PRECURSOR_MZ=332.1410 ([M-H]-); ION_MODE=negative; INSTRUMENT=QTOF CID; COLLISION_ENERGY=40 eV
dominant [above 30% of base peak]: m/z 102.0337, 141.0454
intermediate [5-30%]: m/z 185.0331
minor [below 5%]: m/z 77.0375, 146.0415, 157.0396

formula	C20H19N3O2
smiles	c1(C(=O)NCC(=O)N2CCCC2c2ccccc2)ccc(C#N)cc1
name	4-cyano-N-[2-oxo-2-(2-phenylpyrrolidin-1-yl)ethyl]benzamide
